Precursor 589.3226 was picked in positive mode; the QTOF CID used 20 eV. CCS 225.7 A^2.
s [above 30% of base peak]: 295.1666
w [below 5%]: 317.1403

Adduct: [2M+H]+
Formula: C15H22N2O4
Fragments: 295.1666 C15H23N2O4+
